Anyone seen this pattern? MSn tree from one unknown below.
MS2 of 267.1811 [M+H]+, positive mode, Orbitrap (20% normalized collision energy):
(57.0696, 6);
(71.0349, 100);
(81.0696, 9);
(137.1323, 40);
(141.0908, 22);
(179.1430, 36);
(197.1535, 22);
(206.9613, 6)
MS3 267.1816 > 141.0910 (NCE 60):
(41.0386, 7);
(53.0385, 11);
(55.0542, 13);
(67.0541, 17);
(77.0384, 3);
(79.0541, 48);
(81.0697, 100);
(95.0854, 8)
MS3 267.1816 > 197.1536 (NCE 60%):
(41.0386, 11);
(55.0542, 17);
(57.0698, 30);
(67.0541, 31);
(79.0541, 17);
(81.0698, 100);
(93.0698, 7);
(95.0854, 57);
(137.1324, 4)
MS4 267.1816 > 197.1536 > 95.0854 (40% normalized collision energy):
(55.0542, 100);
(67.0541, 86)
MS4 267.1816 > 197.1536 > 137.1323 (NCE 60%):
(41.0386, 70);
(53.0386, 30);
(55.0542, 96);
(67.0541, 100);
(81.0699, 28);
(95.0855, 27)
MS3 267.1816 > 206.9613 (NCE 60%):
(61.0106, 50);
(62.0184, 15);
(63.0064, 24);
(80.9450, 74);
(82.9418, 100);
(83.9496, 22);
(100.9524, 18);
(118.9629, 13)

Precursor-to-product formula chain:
C13H23N4O2+ -(C5H10N4)-> C8H13O2+
C13H23N4O2+ -(CH2N4)-> C12H21O2+ -(C5H10O2)-> C7H11+
C13H23N4O2+ -(CH2N4)-> C12H21O2+ -(C2H4O2)-> C10H17+
Question: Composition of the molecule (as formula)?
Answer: C13H22N4O2
Question: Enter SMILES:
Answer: CC(C)(C)C1CCC(CC(=O)O)(n2cnnn2)CC1
